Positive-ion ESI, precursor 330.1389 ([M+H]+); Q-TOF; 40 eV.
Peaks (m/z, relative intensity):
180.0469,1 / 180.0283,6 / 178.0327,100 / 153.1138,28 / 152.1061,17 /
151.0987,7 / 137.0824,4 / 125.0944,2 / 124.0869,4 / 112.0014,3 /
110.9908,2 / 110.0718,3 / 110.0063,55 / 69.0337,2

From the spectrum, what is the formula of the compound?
C16H19N5OS
Any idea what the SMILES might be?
CCc1nnc2n1CCN(Cc1nc(-c3ccsc3)oc1C)C2
What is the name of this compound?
4-({3-ethyl-5H,6H,7H,8H-[1,2,4]triazolo[4,3-a]pyrazin-7-yl}methyl)-5-methyl-2-(thiophen-3-yl)-1,3-oxazole
